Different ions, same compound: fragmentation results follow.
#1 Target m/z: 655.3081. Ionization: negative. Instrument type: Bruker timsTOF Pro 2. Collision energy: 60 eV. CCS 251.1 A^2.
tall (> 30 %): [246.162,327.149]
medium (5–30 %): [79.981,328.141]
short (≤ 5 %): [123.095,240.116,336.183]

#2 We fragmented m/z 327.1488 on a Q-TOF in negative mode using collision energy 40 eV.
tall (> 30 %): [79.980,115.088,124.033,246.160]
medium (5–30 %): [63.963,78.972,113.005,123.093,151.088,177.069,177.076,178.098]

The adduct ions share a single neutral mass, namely 328.1577 from 655.3081 as [2M-H]-, 328.1561 from 327.1488 as [M-H]-.
1. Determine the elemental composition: C14H24N4O3S
2. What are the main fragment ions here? from the [M-H]- precursor, 246.160 C14H20N3O-; 178.098 C9H12N3O-; 177.069 C6H13N2O2S-; 79.980 H2NO2S-; 63.963 O2S-
3. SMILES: CC(C)Cc1cc(C(=O)N2CCCC(CS(N)(=O)=O)C2)[nH]n1
